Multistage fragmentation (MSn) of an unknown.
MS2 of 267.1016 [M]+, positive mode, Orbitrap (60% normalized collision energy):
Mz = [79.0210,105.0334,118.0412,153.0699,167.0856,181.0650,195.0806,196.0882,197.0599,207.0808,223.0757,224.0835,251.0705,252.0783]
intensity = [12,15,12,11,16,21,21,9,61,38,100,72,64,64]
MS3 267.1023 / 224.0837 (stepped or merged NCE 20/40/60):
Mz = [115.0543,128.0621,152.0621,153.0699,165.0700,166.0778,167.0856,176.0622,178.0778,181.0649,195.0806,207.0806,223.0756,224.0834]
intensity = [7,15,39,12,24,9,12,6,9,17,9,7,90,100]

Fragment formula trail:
C17H15O3+, minus C2H3O gives C15H12O2+
Give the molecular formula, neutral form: C17H15O3+
Biosynthetic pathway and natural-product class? Shikimates and Phenylpropanoids / Flavonoids / Flavones
SMILES: COc1c(C)c(O)cc2[o+]c(-c3ccccc3)ccc12
What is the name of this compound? Dracorhodin
Which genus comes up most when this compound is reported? Calamus
